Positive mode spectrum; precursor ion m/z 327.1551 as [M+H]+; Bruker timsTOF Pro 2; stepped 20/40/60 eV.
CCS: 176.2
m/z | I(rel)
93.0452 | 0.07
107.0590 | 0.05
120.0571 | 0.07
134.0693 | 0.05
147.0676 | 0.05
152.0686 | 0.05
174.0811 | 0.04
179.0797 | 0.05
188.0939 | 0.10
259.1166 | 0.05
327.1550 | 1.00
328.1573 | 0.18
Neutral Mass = 326.1467
Precursor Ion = C14H18F3N6+
Fragments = 188.0939 C9H10N5+, 147.0676 C7H7N4+, 120.0571 C6H6N3+
Formula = C14H17F3N6
Rdbe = 8
Groups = tertiary amine; aniline nitrogen; piperazine; pyrazole; trifluoromethyl
Smiles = CC(N1CCN(c2cncc(-n3cccn3)n2)CC1)C(F)(F)F
